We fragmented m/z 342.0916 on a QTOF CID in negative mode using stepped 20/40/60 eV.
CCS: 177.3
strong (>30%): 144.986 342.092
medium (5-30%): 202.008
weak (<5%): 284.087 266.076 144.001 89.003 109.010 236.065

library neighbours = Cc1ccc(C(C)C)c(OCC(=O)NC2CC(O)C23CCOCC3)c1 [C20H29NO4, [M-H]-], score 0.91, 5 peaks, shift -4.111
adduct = [M-H]-
formula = C16H19ClFNO4
fragments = 284.087 C14H16ClFNO2-, 202.008 C8H6ClFNO2-, 144.986 C6H3ClFO-
smiles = O=C(COc1ccc(Cl)c(F)c1)NC1CC(O)C12CCOCC2
name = 2-(4-chloro-3-fluorophenoxy)-N-[(1R,3R)-3-hydroxy-7-oxaspiro[3.5]nonan-1-yl]acetamide
